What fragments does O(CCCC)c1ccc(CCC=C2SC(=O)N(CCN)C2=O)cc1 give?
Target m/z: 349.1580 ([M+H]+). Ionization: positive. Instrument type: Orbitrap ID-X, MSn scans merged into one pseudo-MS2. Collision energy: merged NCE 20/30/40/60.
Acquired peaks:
dominant: [107.0492 [C7H7O+], 163.1120 [C11H15O+]]
intermediate: [95.0492 [C6H7O+], 51.0230 [C4H3+], 77.0386 [C6H5+], 57.0700 [C4H9+], 349.1587 [C18H25N2O3S+], 79.0543 [C6H7+], 332.1322 [C18H22NO3S+], 55.0179 [C3H3O+]]
minor: [53.0387 [C4H5+], 105.0448 [C6H5N2+]]
